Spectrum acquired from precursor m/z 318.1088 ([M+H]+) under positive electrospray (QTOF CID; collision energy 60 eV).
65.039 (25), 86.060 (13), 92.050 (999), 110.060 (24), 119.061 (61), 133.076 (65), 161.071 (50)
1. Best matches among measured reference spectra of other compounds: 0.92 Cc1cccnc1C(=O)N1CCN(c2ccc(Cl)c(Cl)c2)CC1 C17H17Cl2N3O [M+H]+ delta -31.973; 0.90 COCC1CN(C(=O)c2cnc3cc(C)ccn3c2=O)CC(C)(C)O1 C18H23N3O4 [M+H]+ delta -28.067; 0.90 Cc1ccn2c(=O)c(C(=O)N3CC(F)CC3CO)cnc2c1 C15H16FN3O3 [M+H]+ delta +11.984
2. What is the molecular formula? C15H15N3O5
3. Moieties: carboxylic acid, amide, pyridine, morpholine, pyrimidine
4. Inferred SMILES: Cc1ccn2c(=O)c(C(=O)N3CCOC(C(=O)O)C3)cnc2c1
